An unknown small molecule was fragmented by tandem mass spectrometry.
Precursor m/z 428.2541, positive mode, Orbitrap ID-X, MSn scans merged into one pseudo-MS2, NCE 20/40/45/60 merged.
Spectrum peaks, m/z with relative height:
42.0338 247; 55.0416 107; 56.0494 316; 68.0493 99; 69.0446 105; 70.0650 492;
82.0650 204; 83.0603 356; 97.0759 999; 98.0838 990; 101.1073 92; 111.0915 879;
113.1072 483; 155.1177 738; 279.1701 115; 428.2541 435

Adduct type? [M+H]+
Empirical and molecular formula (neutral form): C24H33N3O4
Structural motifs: amide; alcohol; methoxy; tertiary amine; benzene ring; piperazine
Name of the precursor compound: ranolazine
Molecular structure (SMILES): COc1ccccc1OCC(O)CN1CCN(CC(=O)Nc2c(C)cccc2C)CC1
